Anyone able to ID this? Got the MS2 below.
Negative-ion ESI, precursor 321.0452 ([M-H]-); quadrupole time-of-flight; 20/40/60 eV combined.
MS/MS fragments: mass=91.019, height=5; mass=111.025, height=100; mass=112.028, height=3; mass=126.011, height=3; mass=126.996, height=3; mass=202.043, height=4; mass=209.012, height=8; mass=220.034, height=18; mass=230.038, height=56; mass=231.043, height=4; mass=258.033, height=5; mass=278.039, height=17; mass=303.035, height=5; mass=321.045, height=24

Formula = C15H12ClFN2O3
Smiles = NC(=O)c1c(Cl)cccc1NC(=O)COc1ccccc1F
Name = 2-chloro-6-[2-(2-fluorophenoxy)acetamido]benzamide
